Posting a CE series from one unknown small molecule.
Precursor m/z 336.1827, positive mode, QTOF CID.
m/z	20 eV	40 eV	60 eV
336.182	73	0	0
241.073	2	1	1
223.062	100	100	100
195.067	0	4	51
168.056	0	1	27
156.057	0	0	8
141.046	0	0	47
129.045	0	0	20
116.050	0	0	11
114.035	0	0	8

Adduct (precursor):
[M+H]+
Chemical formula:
C19H21N5O
Output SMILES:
CC1CCCN(C(=O)c2cnn3c(-c4cccnc4)ccnc23)CC1
